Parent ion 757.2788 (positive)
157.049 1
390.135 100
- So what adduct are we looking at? [2M+Na]+
- Suggest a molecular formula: C19H18FN5O2
- Annotated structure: Cc1ccnc(-c2noc(C3CCCN(C(=O)c4ccc(F)cc4)C3)n2)n1
- Which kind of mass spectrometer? Bruker timsTOF Pro 2
- CE: 60 eV
- Collision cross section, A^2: 264.5
